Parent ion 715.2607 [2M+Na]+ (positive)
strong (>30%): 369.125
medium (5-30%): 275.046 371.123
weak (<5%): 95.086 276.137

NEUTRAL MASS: 346.1351
FORMULA: C18H22N2O3S
RDBE: 9
SMILES: Cc1nc(S(=O)(=O)N(C)C(C2CC2)C2CC2)c(-c2ccccc2)o1
INSTRUMENT: Bruker timsTOF Pro 2
COLLISION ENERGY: 40 eV
CCS: 263.5
